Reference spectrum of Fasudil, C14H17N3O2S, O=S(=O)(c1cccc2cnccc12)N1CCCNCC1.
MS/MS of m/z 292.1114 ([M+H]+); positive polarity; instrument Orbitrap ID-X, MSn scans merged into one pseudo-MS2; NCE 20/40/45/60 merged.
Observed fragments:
strong (>30%): 292.111 [C14H18N3O2S+] 99.091 [C5H11N2+]
medium (5-30%): 146.060 85.076 [C4H9N2+] 70.065 [C4H8N+] 69.057 [C4H7N+] 68.049 [C4H6N+] 58.065 [C3H8N+] 44.049 [C2H6N+]
weak (<5%): 194.027 [C9H8NO2S+] 192.011 [C9H6NO2S+] 156.055 130.065 [C9H8N+] 129.057 [C9H7N+] 128.049 [C9H6N+] 91.054 71.060 [C3H7N2+] 57.057 [C3H7N+] 56.049 [C3H6N+] 42.034 [C2H4N+]
